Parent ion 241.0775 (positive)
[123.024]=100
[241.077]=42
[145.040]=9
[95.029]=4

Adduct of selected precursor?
[M+H]+
What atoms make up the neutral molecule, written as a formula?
C14H9FN2O
What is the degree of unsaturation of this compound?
11
Translate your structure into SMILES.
c1ccc(C#N)cc1NC(=O)c1cccc(F)c1
MS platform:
Bruker timsTOF Pro 2
Which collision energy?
20 eV
CCS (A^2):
158.2
